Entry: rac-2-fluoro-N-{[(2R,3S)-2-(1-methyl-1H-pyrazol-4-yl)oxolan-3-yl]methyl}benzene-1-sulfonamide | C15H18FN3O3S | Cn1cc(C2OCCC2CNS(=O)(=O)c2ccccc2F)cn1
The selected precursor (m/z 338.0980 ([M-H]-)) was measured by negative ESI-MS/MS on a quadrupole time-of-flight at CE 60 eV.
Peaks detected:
Mid, 5 to 30% at m/z 77.965 [NO2S-], 153.995, 77.039 [C6H5-], 111.024, 90.033 [C6H4N-], 174.003 [C6H5FNO2S-], 63.961 [O2S-], 92.050 [C6H6N-].
High, over 30% at m/z 95.030 [C6H4F-], 110.041, 141.001 [C6H5O2S-], 75.023 [C6H3-].
